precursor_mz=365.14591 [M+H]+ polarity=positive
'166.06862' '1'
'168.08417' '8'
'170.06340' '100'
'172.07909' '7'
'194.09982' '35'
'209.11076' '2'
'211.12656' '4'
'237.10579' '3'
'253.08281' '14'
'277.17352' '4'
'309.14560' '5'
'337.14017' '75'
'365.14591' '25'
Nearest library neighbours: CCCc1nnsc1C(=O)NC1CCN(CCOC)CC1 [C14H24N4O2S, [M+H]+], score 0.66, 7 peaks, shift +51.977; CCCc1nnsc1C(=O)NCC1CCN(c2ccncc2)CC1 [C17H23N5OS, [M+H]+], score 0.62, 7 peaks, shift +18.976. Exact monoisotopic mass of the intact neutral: 364.1392. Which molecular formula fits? C17H24N4OS2. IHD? 8. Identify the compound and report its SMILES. CCCc1nnsc1C(=O)NCCN1CCC(c2cccs2)CC1. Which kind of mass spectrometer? Orbitrap ID-X. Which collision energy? NCE 15.
